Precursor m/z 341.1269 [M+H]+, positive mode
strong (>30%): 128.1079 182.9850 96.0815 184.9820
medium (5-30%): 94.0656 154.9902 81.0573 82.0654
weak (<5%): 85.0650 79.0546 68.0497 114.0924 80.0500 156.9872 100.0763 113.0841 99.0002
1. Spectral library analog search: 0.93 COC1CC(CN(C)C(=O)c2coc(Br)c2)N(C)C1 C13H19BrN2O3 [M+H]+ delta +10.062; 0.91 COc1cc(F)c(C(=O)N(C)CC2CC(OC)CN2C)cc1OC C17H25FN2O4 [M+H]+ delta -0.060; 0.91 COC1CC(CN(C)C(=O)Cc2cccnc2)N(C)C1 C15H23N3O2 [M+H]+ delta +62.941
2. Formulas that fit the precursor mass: C16H21ClN2O4 (+1.9 ppm), C12H14F2N8O2 (-3.4 ppm), C12H25N2O5PS (-7.5 ppm); 71 CHNOPSFCl formulas within 10 ppm
3. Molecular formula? C16H21ClN2O4
4. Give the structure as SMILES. COC1CC(CN(C)C(=O)c2cc(Cl)c3c(c2)OCO3)N(C)C1
5. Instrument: Bruker timsTOF Pro 2
6. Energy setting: 40 eV
7. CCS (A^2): 177.9
